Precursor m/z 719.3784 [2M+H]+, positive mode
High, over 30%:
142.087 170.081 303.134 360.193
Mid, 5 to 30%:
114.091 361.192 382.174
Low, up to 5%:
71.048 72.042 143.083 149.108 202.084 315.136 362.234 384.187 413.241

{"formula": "C19H25N3O4", "precursor_ion": "C38H51N6O8+", "fragments": "360.193 C19H26N3O4+; 303.134 C16H19N2O4+; 142.087 C7H12NO2+", "groups": "amide, benzene ring", "smiles": "Cc1ccc(C(=O)NC2CC2)cc1NC(=O)C1CCC(C(=O)N(C)C)O1", "instrument": "Bruker timsTOF Pro 2", "collision_energy": "40 eV", "ccs": "273.3"}
